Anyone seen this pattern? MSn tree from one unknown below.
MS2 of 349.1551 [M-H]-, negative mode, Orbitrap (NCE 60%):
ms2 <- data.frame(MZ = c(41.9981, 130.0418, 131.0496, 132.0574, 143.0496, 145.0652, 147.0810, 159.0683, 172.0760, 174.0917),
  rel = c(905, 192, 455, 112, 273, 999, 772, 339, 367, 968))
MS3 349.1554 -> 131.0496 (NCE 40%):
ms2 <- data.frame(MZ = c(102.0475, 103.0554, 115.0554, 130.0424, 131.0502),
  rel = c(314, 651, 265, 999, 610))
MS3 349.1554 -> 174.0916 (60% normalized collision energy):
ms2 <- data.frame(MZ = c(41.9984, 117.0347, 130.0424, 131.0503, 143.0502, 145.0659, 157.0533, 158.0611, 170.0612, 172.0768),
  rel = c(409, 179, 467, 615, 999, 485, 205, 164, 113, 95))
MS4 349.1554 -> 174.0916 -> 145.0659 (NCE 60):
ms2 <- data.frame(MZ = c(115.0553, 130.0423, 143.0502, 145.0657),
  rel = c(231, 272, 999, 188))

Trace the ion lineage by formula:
C21H21N2O3- -(C12H14N2O2)-> C9H7O-
C21H21N2O3- -(C10H9NO2)-> C11H12NO- -(CH3N)-> C10H9O-
formula	C21H22N2O3
smiles	O=C(CCc1ccccc1C(N)=O)N1Cc2ccc(O)cc2C2(CC2)C1
